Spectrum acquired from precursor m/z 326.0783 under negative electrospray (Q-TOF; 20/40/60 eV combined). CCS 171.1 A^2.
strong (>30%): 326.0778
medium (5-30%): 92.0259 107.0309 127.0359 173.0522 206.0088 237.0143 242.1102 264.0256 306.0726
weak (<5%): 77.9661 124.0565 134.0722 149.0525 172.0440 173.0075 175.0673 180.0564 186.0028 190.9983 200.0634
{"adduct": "[M-H]-", "formula": "C14H15F2N3O2S", "smiles": "Cc1cc(S(=O)(=O)NC2CC(C)n3ccnc32)c(F)cc1F", "name": "2,4-difluoro-5-methyl-N-{5-methyl-5H,6H,7H-pyrrolo[1,2-a]imidazol-7-yl}benzene-1-sulfonamide"}
